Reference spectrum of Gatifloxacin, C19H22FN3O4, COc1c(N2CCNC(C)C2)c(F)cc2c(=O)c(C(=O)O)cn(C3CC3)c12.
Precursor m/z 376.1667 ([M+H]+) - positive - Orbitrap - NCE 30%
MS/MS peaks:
abundant [above 30% of base peak]: 376.1672 [C19H23FN3O4+] 332.1772 [C18H23FN3O2+] 289.1353 [C16H18FN2O2+] 274.1118 [C15H15FN2O2+] 261.1036 [C14H14FN2O2+] | less abundant [5-30%]: 276.1150 [C14H15FN3O2+] 275.1195 [C15H16FN2O2+] 260.0958 [C14H13FN2O2+] 259.0880 [C14H12FN2O2+] 248.0956 [C13H13FN2O2+] 247.0886 [C13H12FN2O2+] 245.1086 [C14H14FN2O+] 245.0725 [C13H10FN2O2+] 235.0881 [C12H12FN2O2+] 234.0804 [C12H11FN2O2+] 233.0841 231.0932 [C13H12FN2O+] 219.0570 [C11H8FN2O2+] 84.0807 [C5H10N+] 44.0495 [C2H6N+]
